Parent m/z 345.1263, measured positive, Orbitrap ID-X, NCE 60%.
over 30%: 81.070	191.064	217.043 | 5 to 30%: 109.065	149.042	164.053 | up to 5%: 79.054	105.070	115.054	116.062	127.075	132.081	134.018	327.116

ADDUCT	[M+H]+
NEUTRAL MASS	344.1195
FORMULA	C18H20N2O3S
RDBE	10
SMILES	Cc1ccc(-c2csc(NC(=O)C3CCCCC3C(=O)O)n2)cc1
NAME	2-{[4-(4-methylphenyl)-1,3-thiazol-2-yl]carbamoyl}cyclohexanecarboxylic acid
